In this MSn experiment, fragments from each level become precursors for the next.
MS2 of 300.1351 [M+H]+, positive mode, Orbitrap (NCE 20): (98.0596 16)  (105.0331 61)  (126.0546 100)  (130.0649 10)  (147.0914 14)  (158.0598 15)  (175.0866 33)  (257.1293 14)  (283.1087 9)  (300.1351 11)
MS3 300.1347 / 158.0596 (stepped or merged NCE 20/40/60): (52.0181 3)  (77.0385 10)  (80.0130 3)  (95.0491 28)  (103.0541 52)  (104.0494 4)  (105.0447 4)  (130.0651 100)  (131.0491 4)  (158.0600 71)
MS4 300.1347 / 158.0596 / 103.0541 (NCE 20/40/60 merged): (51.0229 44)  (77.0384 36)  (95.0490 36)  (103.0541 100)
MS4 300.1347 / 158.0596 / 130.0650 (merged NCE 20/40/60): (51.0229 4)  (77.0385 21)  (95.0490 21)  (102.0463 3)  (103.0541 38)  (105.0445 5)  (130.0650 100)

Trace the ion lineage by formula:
C16H18N3O3+, minus C6H10N2O2 gives C10H8NO+, minus C2HNO gives C8H7+
C16H18N3O3+, minus C6H10N2O2 gives C10H8NO+, minus CO gives C9H8N+
formula	C16H17N3O3
smiles	Cc1noc(-c2ccccc2)c1NC(=O)C1CCNC(=O)C1
